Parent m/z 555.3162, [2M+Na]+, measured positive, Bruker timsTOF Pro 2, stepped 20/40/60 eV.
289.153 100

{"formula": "C14H22N2O3", "precursor_ion": "C28H44N4NaO6+", "fragments": "289.153 C14H22N2NaO3+"}
